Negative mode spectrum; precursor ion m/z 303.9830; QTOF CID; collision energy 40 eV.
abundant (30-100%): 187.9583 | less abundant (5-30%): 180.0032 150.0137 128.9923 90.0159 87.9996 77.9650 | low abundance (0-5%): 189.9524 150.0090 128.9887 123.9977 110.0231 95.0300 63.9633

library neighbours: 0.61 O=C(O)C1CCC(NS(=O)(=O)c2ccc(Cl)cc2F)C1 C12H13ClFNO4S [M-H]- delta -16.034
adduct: [M-H]-
candidate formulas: C9H8ClF4NO2S (+0.8 ppm), C9H11ClF3NOS2 (-6.5 ppm), C9H14Cl2FNOS2 (+8.2 ppm); 58 CHNOPSFCl formulas within 10 ppm
formula: C9H8ClF4NO2S
fragments: 187.9583 C6H3ClNO2S-; 90.0159 C3H2F2N-; 77.9650 NO2S-
smiles: c1cc(F)c(S(=O)(=O)NCCC(F)(F)F)c(Cl)c1
name: 2-chloro-6-fluoro-N-(3,3,3-trifluoropropyl)benzene-1-sulfonamide
